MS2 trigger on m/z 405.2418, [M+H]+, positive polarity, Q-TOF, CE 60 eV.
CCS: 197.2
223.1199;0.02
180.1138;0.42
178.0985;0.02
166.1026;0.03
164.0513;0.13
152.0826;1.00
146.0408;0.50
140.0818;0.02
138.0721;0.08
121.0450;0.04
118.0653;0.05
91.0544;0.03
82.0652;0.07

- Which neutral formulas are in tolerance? C20H29FN6O2 (+2.3 ppm), C24H33FO4 (-4.4 ppm), C18H28F4N6 (+8.3 ppm); 64 CHNOPSFCl formulas within 10 ppm
- Formula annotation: C20H29FN6O2
- Fragment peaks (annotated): 164.0513 C9H7FNO+, 146.0408 C9H5FN+, 138.0721 C8H9FN+, 121.0450 C8H6F+, 118.0653 C8H8N+
- Precursor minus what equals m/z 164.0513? C11H23N5O
- Best-matching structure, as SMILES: CN(C)C(CNC(=O)NCCCn1nc2n(c1=O)CCCC2)c1cccc(F)c1
